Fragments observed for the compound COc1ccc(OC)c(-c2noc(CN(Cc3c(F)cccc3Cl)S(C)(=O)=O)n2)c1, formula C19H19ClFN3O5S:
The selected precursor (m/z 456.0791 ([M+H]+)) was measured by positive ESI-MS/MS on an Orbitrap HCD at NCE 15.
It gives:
456.0782 (9, C19H20ClFN3O5S+), 377.0932 (40, C18H17ClFN3O3+), 346.0747 (18), 342.1243 (15, C18H17FN3O3+), 313.0722 (7), 250.0095 (100, C9H10ClFNO2S+), 234.0870 (2, C11H12N3O3+), 143.0057 (50, C7H5ClF+)
